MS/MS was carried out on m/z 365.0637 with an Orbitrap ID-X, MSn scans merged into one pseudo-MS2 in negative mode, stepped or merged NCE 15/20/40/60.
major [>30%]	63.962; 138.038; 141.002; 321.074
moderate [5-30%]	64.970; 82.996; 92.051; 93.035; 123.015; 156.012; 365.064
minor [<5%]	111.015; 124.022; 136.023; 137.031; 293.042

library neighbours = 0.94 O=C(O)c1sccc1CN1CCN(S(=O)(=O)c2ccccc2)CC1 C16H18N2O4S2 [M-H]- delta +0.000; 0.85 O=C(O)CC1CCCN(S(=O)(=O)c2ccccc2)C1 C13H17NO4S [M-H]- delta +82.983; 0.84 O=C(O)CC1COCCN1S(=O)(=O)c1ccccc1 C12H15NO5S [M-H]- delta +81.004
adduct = [M-H]-
candidate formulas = C16H18N2O4S2 (+0.5 ppm), C13H19O10P (-1.7 ppm), C11H25Cl2N2O3PS (+2.5 ppm); 77 CHNOPSFCl formulas within 5 ppm
formula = C16H18N2O4S2
neutral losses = CO2 (carbon dioxide) to 321.074
smiles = C(C(=O)O)(c1ccsc1)N1CCN(S(=O)(=O)c2ccccc2)CC1
